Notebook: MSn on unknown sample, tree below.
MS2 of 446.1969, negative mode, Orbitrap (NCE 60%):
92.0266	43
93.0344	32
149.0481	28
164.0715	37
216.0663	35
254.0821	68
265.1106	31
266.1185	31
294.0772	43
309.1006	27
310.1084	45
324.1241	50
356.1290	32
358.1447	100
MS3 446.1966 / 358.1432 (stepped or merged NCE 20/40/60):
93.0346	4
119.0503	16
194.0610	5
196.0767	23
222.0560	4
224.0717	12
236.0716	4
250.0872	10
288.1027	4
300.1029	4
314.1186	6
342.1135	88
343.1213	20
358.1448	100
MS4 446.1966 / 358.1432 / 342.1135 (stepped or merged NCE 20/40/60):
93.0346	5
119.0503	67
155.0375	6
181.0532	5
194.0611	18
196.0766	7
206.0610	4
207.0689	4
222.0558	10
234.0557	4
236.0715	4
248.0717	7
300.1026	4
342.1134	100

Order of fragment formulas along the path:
C27H28NO5-, minus C4H8O2 gives C23H20NO3-, minus CH4 gives C22H16NO3-
{"adduct": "[M-H]-", "formula": "C27H29NO5", "smiles": "C12=C(C(=O)CC(c3ccc(OC)cc3)C1)C(c1ccc(OCC)cc1)C(C(=O)OC)=C(C)N2", "name": "methyl 4-(4-ethoxyphenyl)-7-(4-methoxyphenyl)-2-methyl-5-oxo-1,4,5,6,7,8-hexahydroquinoline-3-carboxylate"}
